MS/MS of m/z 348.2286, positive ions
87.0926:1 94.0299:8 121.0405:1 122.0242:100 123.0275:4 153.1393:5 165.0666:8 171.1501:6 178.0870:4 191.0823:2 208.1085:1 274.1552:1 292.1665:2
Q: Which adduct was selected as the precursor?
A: [M+H]+
Q: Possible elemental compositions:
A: C19H29N3O3 (+1.2 ppm), C16H30FN3O4 (-2.0 ppm), C12H26FN9O2 (+5.7 ppm), C15H25N9O (+9.0 ppm), C14H27F2N7O (-9.2 ppm); 19 CHNOPSFCl formulas within 10 ppm
Q: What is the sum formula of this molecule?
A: C19H29N3O3
Q: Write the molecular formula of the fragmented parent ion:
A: C19H30N3O3+
Q: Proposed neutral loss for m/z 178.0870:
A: C9H18N2O
Q: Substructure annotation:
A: amide; alcohol; tertiary amine; pyridine; piperazine
Q: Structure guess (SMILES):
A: CC(C)COc1ncccc1C(=O)N1CCN(C2CCCC2O)CC1
Q: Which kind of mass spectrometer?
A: Bruker timsTOF Pro 2
Q: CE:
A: 40 eV
Q: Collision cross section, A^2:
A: 185.9
